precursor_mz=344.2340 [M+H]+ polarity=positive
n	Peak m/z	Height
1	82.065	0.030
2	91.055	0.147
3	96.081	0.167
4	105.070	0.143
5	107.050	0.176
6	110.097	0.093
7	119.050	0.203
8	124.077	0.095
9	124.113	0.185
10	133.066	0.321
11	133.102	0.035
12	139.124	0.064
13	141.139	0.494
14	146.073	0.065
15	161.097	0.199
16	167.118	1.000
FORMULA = C20H29N3O2
FRAGMENTS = 167.118 C9H15N2O+, 141.139 C8H17N2+, 133.066 C9H9O+
NAME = N-[(2-cyclobutoxyphenyl)methyl]-6-methyl-octahydro-1H-pyrrolo[2,3-c]pyridine-1-carboxamide
SMILES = CN1CCC2CCN(C(=O)NCc3ccccc3OC3CCC3)C2C1
INSTRUMENT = Bruker timsTOF Pro 2
COLLISION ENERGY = 40 eV
CCS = 185.1
